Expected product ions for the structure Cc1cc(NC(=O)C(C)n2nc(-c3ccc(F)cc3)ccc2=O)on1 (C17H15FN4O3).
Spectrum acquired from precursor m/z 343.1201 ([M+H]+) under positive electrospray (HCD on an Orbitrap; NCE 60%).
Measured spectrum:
55.0176|6 "C3H3O+"; 68.0492|3; 80.0128|4 "C4H2NO+"; 82.0285|3 "C4H4NO+"; 96.0441|9; 99.0550|7 "C4H7N2O+"; 122.0398|6; 146.0398|3; 148.0555|20; 162.0711|3; 169.0761|2 "C11H9N2+"; 172.0556|6; 176.0506|10; 189.0823|15 "C11H10FN2+"; 190.0661|4; 191.0614|17 "C10H8FN2O+"; 200.0507|4 "C12H7FNO+"; 202.0537|5 "C11H7FN2O+"; 217.0773|100 "C12H10FN2O+"; 245.0722|6 "C13H10FN2O2+"
